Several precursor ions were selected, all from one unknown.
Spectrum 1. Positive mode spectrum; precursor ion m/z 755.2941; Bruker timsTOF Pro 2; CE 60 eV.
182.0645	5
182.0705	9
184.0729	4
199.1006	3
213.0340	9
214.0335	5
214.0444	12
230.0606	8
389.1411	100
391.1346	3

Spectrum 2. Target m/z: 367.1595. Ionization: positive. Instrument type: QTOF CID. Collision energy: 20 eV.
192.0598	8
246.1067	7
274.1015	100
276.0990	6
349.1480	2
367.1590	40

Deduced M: 366.1524 from 755.2941 as [2M+Na]+; 366.1522 from 367.1595 as [M+H]+.
{"formula": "C20H22N4OS", "fragments": "from the [2M+Na]+ precursor, 389.1411 C20H22N4NaOS+, 230.0606 C11H13NNaOS+, 184.0729 C10H11NNaO+", "smiles": "Cc1nnc(SC(C(=O)Nc2ccccc2)C(C)C)n1-c1ccccc1"}
